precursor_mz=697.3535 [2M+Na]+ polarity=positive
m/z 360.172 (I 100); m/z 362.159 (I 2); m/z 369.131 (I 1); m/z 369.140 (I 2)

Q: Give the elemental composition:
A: C17H27N3O2S
Q: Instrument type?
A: Bruker timsTOF Pro 2
Q: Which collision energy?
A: stepped 20/40/60 eV
Q: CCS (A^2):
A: 263.7
